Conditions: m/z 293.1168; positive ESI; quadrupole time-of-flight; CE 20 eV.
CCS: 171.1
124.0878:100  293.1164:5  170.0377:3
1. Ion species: [M+H]+
2. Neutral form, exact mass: 292.1091
3. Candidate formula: C14H17ClN4O
4. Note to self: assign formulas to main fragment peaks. 124.0878 C6H10N3+
5. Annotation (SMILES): n1[nH]c(C)nc1C(C)(C)NC(=O)Cc1ccc(Cl)cc1
